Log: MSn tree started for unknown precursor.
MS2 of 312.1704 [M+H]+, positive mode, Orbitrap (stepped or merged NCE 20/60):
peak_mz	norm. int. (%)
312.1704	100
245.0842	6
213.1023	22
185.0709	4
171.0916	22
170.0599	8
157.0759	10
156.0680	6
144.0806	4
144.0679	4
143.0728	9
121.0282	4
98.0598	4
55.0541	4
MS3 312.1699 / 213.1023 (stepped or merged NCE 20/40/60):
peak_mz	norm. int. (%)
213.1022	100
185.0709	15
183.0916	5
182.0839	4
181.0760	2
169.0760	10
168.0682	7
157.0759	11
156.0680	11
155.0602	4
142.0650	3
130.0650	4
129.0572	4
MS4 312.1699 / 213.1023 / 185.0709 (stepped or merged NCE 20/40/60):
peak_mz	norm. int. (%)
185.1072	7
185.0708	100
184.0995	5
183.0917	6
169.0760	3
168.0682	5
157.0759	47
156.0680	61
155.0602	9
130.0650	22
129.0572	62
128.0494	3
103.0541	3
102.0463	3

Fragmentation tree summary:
C18H22N3O2+, minus C5H9NO gives C13H13N2O+, minus C2H4 gives C11H9N2O+
1. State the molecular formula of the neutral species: C18H21N3O2
2. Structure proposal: O=C(C1CN(c2ccnc3ccccc23)CCO1)N1CCCC1
